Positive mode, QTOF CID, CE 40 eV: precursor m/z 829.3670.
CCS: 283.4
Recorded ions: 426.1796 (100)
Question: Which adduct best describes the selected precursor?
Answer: [2M+Na]+
Question: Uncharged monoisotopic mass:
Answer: 403.1896
Question: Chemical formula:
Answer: C24H25N3O3
